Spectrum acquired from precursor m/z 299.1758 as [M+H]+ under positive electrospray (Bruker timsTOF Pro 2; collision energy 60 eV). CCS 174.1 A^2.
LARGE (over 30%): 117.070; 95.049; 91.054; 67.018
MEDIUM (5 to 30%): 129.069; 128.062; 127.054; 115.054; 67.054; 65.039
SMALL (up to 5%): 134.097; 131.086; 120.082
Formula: C18H22N2O2
Smiles: CN1C(=O)CC(CNC(=O)C=C2CCC2)C1c1ccccc1
Name: 2-cyclobutylidene-N-{[(2R,3S)-1-methyl-5-oxo-2-phenylpyrrolidin-3-yl]methyl}acetamide
